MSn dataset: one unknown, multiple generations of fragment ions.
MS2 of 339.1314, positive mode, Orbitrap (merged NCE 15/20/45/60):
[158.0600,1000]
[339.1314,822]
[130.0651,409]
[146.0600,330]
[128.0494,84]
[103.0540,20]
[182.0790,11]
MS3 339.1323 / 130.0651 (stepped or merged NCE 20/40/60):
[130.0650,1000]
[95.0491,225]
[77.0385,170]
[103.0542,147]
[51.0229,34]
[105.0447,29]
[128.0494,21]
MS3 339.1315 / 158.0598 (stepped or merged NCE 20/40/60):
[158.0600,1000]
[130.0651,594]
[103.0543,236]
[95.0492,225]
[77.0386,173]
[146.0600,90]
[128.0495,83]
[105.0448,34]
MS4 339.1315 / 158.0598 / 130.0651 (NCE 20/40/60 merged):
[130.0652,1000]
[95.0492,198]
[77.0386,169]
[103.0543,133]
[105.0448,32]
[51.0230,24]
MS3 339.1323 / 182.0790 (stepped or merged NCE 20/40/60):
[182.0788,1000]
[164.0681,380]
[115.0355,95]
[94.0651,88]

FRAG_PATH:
C17H18F3N2O2+, minus C8H10F3NO2 gives C9H8N+
C17H18F3N2O2+, minus C7H10F3NO gives C10H8NO+, minus CO gives C9H8N+
C17H18F3N2O2+, minus C10H7NO gives C7H11F3NO+
1. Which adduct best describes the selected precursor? [M+H]+
2. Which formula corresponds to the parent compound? C17H17F3N2O2
3. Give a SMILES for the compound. O=C(c1cnc2ccccc2c1)N1CCCC(O)(C(F)(F)F)CC1
